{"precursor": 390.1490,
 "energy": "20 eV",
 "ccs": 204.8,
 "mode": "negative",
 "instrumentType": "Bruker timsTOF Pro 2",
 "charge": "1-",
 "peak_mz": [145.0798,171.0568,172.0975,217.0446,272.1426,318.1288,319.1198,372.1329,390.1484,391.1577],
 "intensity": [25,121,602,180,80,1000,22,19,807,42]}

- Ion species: [M-H]-
- neutral_monoisotopic_mass: 391.1566
- Possible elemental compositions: C19H25N3O4S (-0.8 ppm), C11H24ClF2N7O4 (+4.2 ppm), C15H21N9O2S (+6.1 ppm), C16H29N3O4S2 (-9.4 ppm); 104 CHNOPSFCl formulas within 10 ppm
- Formula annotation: C19H25N3O4S
- Compound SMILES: CSCc1nc2ccccc2n1CC(=O)N(CCC(=O)O)C1CCOCC1
